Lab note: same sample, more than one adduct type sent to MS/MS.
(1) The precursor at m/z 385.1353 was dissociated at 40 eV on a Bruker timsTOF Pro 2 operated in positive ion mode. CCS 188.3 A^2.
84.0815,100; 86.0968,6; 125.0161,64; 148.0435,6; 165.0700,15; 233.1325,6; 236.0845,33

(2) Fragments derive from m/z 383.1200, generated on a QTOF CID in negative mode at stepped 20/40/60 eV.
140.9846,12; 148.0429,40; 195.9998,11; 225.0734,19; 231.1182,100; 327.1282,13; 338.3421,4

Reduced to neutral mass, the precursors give 384.1280 from 385.1353 as [M+H]+; 384.1273 from 383.1200 as [M-H]-.
Chemical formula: C18H25ClN2O3S. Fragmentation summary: from the [M+H]+ precursor, 236.0845 C13H15ClNO+, 148.0435 C5H10NO2S+, 86.0968 C5H12N+, 84.0815 C5H10N+. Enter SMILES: O=C(Cc1ccccc1Cl)N1CCCC(S(=O)(=O)NC2CCCC2)C1.
